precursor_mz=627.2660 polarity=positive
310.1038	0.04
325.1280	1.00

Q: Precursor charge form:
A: [2M+Na]+
Q: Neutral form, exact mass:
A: 302.1379
Q: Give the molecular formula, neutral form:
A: C15H18N4O3
Q: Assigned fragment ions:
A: 325.1280 C15H18N4NaO3+
Q: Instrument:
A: Bruker timsTOF Pro 2
Q: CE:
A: 60 eV
Q: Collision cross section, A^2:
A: 229.4
